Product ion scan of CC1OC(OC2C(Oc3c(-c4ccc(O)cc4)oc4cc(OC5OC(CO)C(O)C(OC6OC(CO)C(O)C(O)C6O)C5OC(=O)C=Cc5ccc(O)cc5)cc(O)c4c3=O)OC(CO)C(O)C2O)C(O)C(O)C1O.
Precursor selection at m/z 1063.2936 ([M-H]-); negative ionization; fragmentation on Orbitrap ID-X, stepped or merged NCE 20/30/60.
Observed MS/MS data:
# m/z	Intensität
107.0137	0.03
117.0346	0.08
145.0292	0.10
151.0035	0.05
178.9988	0.02
183.0443	0.03
211.0393	0.02
227.0341	0.59
229.0500	0.03
255.0286	1.00
256.0362	0.07
283.0236	0.07
284.0311	0.56
285.0388	0.14
593.1515	0.12
